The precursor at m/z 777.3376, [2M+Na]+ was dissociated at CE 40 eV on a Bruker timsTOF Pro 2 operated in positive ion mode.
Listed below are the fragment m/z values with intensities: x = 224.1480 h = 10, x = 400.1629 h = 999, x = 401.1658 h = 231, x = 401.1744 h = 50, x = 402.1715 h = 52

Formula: C22H23N3O3
Precursor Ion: C44H46N6NaO6+
